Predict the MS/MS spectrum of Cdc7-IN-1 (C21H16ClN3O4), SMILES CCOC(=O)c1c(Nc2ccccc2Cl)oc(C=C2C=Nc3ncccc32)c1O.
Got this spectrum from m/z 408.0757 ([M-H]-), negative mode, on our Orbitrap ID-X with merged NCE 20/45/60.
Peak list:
s (>30%): 408.0736 [C21H15ClN3O4-] | m (5-30%): 65.9981, 113.0240, 175.9903 [C9H3ClNO-], 222.0320 [C11H9ClNO2-], 227.0819 [C13H11N2O2-], 270.0662 [C17H8N3O-], 298.0611, 326.0556 [C19H8N3O3-], 327.0637, 362.0318 [C19H9ClN3O3-] | w (<5%): 150.0112
